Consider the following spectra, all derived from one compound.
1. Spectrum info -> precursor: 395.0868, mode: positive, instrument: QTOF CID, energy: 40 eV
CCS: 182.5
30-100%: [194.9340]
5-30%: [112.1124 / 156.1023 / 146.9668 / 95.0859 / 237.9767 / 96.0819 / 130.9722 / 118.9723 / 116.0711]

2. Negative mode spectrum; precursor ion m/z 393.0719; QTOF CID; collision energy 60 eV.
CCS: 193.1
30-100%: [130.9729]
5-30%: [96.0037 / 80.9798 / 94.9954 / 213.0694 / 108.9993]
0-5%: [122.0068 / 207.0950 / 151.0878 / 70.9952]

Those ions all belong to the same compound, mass 394.0795 from 395.0868 as [M+H]+, 394.0792 from 393.0719 as [M-H]-.
Which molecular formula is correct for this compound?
C15H23ClN2O4S2
Which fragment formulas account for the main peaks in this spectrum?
from the [M-H]- precursor, 130.9729 C5H4ClS-, 108.9993 C5H3NS-, 96.0037 C5H4S-, 94.9954 C5H3S-, 80.9798 C4HS-
What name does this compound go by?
ethyl 4-[1-(5-chloro-4-methylthiophene-2-sulfonamido)ethyl]piperidine-1-carboxylate
SMILES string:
CCOC(=O)N1CCC(C(C)NS(=O)(=O)c2cc(C)c(Cl)s2)CC1
